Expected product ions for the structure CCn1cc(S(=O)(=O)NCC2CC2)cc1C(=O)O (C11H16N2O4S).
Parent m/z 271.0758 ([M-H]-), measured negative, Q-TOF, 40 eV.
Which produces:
66.035 , 313
81.022 , 107
128.989 , 348
135.093 , 62
199.055 , 999
Collision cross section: 164.4
